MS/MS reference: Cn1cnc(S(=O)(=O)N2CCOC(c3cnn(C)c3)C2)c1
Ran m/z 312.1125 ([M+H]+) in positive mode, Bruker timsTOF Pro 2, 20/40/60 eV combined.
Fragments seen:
81.0449 = 12%
82.0526 = 16%
83.0605 = 19%
136.0872 = 14%
145.0066 = 11%
167.1056 = 21%
175.0982 = 44%
312.1129 = 100%
